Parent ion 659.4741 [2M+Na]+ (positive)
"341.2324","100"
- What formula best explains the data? C18H30N4O
- Which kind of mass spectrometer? Bruker timsTOF Pro 2
- CE: 20/40/60 eV combined
- Collision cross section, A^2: 255.1
